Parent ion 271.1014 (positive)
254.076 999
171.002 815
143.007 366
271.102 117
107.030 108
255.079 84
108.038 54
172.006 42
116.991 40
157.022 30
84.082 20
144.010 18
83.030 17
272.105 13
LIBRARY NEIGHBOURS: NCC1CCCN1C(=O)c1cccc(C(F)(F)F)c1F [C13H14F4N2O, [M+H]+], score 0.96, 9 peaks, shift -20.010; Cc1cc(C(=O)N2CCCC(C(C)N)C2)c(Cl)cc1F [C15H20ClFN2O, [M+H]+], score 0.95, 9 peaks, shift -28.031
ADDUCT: [M+H]+
NEUTRAL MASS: 270.0935
FORMULA: C13H16ClFN2O
FRAGMENTS: 254.076 C13H14ClFNO+, 171.002 C8H5ClFO+, 143.007 C7H5ClF+, 108.038 C7H5F+, 107.030 C7H4F+
NEUTRAL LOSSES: H3N (ammonia) to 254.076
SMILES: Cc1cc(C(=O)N2CCCC2CN)c(Cl)cc1F
INSTRUMENT: Bruker timsTOF Pro 2
COLLISION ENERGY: stepped 20/40/60 eV
CCS: 162.0
